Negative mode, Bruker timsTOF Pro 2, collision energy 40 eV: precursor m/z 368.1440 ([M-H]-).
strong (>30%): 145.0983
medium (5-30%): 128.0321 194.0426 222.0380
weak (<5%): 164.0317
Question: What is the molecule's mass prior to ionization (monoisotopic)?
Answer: 369.1500
Question: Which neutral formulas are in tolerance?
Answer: C17H21F2N3O4 (+3.4 ppm), C13H20FN9OS (+4.7 ppm), C10H18F3N9O3 (+7.6 ppm), C16H24F4NO2P (+8.7 ppm), C15H21ClFN7O (+8.8 ppm); 74 CHNOPSFCl formulas within 10 ppm
Question: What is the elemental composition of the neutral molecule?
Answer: C17H21F2N3O4
Question: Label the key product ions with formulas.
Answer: 222.0380 C11H6F2NO2-; 145.0983 C6H13N2O2-; 128.0321 C6H4F2N-
Question: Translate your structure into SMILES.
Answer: CN(C)CCN(CC(=O)O)C(=O)C1CCN(c2ccc(F)c(F)c2)C1=O
Question: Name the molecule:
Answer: 2-{1-[1-(3,4-difluorophenyl)-2-oxopyrrolidin-3-yl]-N-[2-(dimethylamino)ethyl]formamido}acetic acid
